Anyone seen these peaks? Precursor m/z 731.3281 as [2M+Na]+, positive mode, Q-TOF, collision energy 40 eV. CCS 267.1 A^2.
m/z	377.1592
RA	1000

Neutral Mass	354.1692
Formula	C19H22N4O3
